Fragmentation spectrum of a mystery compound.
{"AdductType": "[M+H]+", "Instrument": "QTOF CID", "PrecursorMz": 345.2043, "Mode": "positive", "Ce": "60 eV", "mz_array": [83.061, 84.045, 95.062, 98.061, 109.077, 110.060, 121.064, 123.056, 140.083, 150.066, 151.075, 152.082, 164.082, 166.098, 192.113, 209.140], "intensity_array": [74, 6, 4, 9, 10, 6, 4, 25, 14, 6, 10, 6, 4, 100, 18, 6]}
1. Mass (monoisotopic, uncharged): 344.1961
2. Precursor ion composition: C17H25N6O2+
3. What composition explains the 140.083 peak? C6H10N3O+
4. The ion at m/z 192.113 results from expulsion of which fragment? C7H11N3O
5. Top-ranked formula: C17H24N6O2
6. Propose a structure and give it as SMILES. COc1cc(C)nc(N2CCN(C(=O)CCn3cc(C)cn3)CC2)n1
7. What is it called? 1-[4-(4-methoxy-6-methylpyrimidin-2-yl)piperazin-1-yl]-3-(4-methyl-1H-pyrazol-1-yl)propan-1-one
